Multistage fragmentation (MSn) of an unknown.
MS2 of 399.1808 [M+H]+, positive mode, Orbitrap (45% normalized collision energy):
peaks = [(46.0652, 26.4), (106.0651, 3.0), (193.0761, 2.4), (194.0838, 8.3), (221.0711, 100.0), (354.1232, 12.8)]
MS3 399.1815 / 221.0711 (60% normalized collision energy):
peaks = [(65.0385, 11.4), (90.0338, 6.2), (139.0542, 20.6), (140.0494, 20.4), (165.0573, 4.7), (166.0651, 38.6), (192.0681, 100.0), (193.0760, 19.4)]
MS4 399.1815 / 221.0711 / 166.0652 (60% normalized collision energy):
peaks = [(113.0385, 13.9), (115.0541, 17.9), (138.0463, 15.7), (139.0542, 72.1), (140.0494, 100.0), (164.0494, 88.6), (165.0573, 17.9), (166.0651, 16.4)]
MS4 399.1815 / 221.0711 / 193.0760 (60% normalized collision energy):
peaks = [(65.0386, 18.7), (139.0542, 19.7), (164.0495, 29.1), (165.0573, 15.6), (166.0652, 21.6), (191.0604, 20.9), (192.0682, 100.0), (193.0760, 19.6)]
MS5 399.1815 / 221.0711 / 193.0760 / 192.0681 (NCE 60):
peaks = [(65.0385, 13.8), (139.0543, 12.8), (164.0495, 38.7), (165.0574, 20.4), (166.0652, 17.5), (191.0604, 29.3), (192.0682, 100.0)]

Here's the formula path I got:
C24H23N4O2+, minus C10H14N2O gives C14H9N2O+, minus C2HNO gives C12H8N+
C24H23N4O2+, minus C10H14N2O gives C14H9N2O+, minus CO gives C13H9N2+, minus H gives C13H8N2+
Q: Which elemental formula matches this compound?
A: C24H22N4O2
Q: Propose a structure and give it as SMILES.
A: c1(CC(=O)N(C)C)ccc(NC(=O)c2ccc(-n3cnc4ccccc43)cc2)cc1
